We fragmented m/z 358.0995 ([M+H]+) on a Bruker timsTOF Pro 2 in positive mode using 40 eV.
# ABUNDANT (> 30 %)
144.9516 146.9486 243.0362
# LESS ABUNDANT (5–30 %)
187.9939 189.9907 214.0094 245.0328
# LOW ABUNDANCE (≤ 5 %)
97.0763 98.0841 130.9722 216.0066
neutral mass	357.0914
precursor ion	C15H21ClN3O3S+
fragments	243.0362 C10H12ClN2OS+, 214.0094 C9H9ClNOS+, 187.9939 C7H7ClNOS+, 144.9516 C5H2ClOS+, 98.0841 C5H10N2+
formula	C15H20ClN3O3S
rdbe	7
groups	amide, tertiary amine, piperazine, morpholine, thiophene, aryl chloride
smiles	O=C(CN1CCN(C(=O)c2ccc(Cl)s2)CC1)N1CCOCC1
